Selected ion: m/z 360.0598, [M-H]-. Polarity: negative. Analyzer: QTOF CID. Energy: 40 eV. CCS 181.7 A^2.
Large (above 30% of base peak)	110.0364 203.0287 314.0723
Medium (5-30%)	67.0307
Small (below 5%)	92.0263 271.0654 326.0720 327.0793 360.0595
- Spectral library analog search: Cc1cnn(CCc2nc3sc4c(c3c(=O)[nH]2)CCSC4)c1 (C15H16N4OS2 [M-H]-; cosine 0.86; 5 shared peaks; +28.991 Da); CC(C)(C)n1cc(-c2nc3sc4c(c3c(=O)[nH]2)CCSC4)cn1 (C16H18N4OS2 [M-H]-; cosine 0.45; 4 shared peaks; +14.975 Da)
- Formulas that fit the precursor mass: C15H15N5O2S2 (+1.0 ppm), C8H12F4N7O3P (-1.3 ppm), C10H21FN3O4PS2 (-6.7 ppm); 126 CHNOPSFCl formulas within 10 ppm
- Molecular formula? C15H15N5O2S2
- Top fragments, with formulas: 326.0720 C15H12N5O2S-, 314.0723 C14H12N5O2S-, 203.0287 C10H7N2OS-, 110.0364 C4H4N3O-, 67.0307 C3H3N2-
- Double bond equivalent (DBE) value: 11
- Proposed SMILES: NC(=O)c1cnn(CCc2nc3sc4c(c3c(=O)[nH]2)CCSC4)c1
